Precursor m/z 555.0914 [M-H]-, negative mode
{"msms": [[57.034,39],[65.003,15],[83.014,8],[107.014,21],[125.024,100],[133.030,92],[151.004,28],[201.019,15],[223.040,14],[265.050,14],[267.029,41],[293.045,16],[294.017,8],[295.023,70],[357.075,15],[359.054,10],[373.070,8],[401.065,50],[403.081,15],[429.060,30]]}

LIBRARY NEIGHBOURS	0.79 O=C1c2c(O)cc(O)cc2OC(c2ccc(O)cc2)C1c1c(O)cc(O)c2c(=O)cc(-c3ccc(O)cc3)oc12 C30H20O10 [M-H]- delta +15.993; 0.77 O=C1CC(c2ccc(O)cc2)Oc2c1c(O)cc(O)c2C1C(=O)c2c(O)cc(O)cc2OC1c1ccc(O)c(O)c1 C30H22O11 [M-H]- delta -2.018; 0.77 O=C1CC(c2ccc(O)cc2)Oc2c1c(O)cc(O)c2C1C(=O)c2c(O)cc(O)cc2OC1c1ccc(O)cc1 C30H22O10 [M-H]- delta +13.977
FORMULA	C30H20O11
FRAGMENTS	401.065 C23H13O7-; 295.023 C16H7O6-; 267.029 C15H7O5-; 133.030 C8H5O2-; 125.024 C6H5O3-
SMILES	c1(-c2cc(=O)c3c(O)cc(O)c(C4C(=O)c5c(O)cc(O)cc5OC4c4ccc(O)c(O)c4)c3o2)ccc(O)cc1
NAME	3'-Hydroxy-Volkensiflavon
REPORTED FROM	Garcinia nervosa
INSTRUMENT	Orbitrap ID-X
COLLISION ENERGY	60% (normalized)
